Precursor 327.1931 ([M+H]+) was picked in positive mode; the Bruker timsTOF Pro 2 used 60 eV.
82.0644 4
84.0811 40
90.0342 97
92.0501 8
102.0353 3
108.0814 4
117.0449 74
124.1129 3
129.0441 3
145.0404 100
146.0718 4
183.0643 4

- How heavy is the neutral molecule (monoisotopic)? 326.1855
- Composition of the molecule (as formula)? C17H22N6O
- Fragment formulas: 124.1129 C8H14N+; 108.0814 C7H10N+; 102.0353 C7H4N+; 92.0501 C6H6N+; 90.0342 C6H4N+; 84.0811 C5H10N+; 82.0644 C5H8N+
- Loss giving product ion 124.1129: C9H9N5O
- Groups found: amide, tertiary amine, benzene ring, piperidine, pyrrolidine
- Structure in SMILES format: O=C(c1ccccc1-n1cnnn1)N1CCCC(N2CCCC2)C1
- Name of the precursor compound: 3-(pyrrolidin-1-yl)-1-[2-(1H-1,2,3,4-tetrazol-1-yl)benzoyl]piperidine
